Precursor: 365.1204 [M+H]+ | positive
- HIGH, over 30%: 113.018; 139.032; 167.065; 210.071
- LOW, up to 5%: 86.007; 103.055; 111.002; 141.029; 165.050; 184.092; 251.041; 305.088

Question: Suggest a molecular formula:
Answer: C17H21ClN4OS
Question: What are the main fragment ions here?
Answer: 139.032 C6H7N2S+; 103.055 C8H7+
Question: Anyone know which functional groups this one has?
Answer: urea; benzene ring; piperidine; thiazole; aryl chloride
Question: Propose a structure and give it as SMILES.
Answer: Cc1cc(CNC(=O)NC2CCN(c3nccs3)CC2)ccc1Cl
Question: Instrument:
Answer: Bruker timsTOF Pro 2
Question: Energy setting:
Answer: 40 eV
Question: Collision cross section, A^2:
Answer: 180.0
